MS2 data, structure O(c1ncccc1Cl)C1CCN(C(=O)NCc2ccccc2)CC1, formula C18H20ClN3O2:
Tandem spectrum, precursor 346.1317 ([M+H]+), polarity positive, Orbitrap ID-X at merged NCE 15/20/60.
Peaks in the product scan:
217.134 999
84.081 749
56.050 235
55.054 211
91.054 109
67.054 93
42.034 36
110.060 32
346.132 27
